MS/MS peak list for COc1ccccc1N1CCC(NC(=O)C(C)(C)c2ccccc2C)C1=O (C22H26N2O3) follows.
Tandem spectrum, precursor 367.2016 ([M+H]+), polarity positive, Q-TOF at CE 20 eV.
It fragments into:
105.070 5
133.101 79
136.076 12
190.087 4
207.113 97
217.097 31
349.190 13
367.202 100
CCS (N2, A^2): 189.8
